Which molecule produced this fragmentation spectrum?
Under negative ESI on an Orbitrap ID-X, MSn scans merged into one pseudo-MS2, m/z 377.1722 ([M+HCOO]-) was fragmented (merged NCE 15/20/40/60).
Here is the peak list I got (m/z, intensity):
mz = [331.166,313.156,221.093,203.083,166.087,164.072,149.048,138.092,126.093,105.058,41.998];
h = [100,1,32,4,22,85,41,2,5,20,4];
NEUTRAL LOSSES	CH2O2 (formic acid from the adduct) to 331.166
FORMULA	C18H24N2O4
GROUPS	ester, amide, methoxy, benzene ring
SMILES	COC(=O)c1ccc(NC(=O)CNC(=O)C2CCCCC2)c(C)c1
NAME	Methyl 4-(2-(cyclohexanecarboxamido)acetamido)-3-methylbenzoate
